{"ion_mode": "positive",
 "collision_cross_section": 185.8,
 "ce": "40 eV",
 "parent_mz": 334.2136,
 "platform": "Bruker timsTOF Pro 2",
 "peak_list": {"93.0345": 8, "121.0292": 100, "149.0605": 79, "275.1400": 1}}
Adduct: [M+H]+
Formula: C18H27N3O3
Fragments: 149.0605 C9H9O2+; 121.0292 C7H5O2+; 93.0345 C6H5O+
Smiles: CCOc1ccc(C(=O)N2CCC(NC(=O)N(C)CC)CC2)cc1
